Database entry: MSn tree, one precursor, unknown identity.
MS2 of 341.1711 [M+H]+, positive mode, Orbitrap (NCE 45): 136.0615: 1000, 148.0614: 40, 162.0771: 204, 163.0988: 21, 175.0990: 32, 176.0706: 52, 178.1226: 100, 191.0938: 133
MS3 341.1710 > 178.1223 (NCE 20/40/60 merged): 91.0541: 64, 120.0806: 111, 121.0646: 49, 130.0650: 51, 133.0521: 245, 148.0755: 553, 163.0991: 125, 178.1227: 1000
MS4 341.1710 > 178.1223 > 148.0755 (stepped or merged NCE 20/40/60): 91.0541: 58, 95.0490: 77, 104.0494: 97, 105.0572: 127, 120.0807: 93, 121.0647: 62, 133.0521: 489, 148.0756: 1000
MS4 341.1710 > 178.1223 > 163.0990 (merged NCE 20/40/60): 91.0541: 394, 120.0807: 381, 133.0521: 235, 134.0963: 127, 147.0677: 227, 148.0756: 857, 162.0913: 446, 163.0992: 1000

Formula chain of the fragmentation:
C17H21N6O2+ -(C6H5N5O)-> C11H16NO+ -(C2H6)-> C9H10NO+
C17H21N6O2+ -(C6H5N5O)-> C11H16NO+ -(CH3)-> C10H13NO+
Q: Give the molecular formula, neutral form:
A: C17H20N6O2
Q: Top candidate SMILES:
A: COc1c(C)ccc(NC(=O)C(C)n2cnc3c(N)ncnc32)c1C
Q: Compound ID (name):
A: 2-(6-amino-9H-purin-9-yl)-N-(3-methoxy-2,4-dimethylphenyl)propanamide
